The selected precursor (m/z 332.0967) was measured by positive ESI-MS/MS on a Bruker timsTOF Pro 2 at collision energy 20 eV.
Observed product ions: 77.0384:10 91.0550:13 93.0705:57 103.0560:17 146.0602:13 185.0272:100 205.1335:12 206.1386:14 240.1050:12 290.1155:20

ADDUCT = [M+H-H2O]+
FORMULA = C17H19NO5S
GROUPS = carboxylic acid, methoxy, sulfonamide, benzene ring
SMILES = COc1ccc(C)cc1S(=O)(=O)NCc1ccccc1CC(=O)O
